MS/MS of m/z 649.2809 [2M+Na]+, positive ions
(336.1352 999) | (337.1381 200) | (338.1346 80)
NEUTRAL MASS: 313.1460
FORMULA: C14H23N3O3S
FRAGMENTS: 336.1352 C14H23N3NaO3S+
INSTRUMENT: Bruker timsTOF Pro 2
COLLISION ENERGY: stepped 20/40/60 eV
CCS: 249.8
